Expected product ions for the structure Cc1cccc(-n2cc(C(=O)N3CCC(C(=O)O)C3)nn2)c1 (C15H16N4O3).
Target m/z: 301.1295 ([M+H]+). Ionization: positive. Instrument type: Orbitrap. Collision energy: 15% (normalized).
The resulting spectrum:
301.1301 [13]
273.1239 [14]
176.0710 [16]
160.0759 [55]
158.0602 [100]
142.0501 [18]
70.0652 [22]
